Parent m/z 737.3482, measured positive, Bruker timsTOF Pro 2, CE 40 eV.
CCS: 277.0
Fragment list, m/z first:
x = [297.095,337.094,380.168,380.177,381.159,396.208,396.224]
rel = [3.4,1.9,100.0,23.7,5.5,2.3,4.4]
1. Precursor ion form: [2M+Na]+
2. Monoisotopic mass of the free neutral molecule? 357.1801
3. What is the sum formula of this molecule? C18H23N5O3
